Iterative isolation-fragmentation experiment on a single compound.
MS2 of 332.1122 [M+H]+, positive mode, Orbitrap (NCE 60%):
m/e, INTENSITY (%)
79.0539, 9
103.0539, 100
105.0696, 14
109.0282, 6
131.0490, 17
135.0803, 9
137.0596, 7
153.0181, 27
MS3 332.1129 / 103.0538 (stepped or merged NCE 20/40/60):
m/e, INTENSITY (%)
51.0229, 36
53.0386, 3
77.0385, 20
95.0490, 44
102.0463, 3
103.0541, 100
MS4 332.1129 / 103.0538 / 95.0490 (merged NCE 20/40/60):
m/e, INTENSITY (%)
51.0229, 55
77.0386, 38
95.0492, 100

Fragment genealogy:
C17H18NO6+, minus C9H11NO6 gives C8H7+
{"formula": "C17H17NO6", "smiles": "COc1cccc2c1OCC(NC(=O)c1cc(C)c(C(=O)O)o1)C2"}
